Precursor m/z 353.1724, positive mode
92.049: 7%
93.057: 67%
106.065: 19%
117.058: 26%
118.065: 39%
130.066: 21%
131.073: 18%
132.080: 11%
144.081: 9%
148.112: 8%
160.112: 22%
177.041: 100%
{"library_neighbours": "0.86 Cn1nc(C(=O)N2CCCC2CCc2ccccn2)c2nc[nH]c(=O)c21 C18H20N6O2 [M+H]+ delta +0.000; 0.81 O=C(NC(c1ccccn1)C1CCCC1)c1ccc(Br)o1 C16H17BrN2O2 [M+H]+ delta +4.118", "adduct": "[M+H]+", "candidate_formulas": "C18H20N6O2 (+1.0 ppm), C13H23F3N6S (-1.6 ppm), C14H25F5O4 (-6.2 ppm), C26H21F (+6.8 ppm); 60 CHNOPSFCl formulas within 10 ppm", "formula": "C18H20N6O2", "smiles": "Cn1cnc2c(C(=O)N3CCCC3CCc3ccccn3)n[nH]c2c1=O", "name": "6-methyl-3-[(2S)-2-[2-(pyridin-2-yl)ethyl]pyrrolidine-1-carbonyl]-1H,6H,7H-pyrazolo[4,3-d]pyrimidin-7-one", "instrument": "Bruker timsTOF Pro 2", "collision_energy": "60 eV", "ccs": "186.9"}
